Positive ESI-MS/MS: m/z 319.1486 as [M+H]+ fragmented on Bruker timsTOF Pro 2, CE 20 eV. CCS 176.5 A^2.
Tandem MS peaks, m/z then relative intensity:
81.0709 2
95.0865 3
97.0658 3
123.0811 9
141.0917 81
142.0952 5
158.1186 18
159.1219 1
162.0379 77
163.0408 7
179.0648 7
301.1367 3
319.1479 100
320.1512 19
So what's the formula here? C17H22N2O2S
SMILES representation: O=C(CCC1CCCCO1)NCCc1nc2ccccc2s1
